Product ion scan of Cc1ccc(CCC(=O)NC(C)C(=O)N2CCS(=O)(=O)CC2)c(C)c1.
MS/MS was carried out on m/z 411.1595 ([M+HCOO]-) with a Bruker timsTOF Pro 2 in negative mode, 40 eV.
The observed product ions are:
87.0559 304 C3H7N2O-
90.9876 126 C2H3O2S-
113.0724 637 C5H9N2O-
176.1073 54 C11H14NO-
230.1204 41
247.1465 999 C14H19N2O2-
273.1615 392 C16H21N2O2-
CCS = 191.1
